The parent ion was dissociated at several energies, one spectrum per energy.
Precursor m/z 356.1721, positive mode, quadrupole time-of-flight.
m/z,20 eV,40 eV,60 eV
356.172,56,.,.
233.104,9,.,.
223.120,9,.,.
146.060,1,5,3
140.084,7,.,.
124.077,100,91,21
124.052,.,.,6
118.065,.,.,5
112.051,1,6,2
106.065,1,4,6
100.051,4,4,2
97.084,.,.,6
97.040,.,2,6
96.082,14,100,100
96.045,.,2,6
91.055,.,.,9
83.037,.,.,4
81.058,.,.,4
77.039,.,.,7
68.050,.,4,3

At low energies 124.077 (C7H10NO+) dominates the spectrum; 96.082 (C6H10N+) does so at high energies.
- Which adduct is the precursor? [M+H]+
- Formula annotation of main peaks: 124.077 C7H10NO+; 96.082 C6H10N+
- Give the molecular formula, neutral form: C18H21N5O3
- Give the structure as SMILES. Cc1ccc(N2N=C(C(=O)NC3CC(=O)N(C4CC4)C3)NCC2=O)cc1
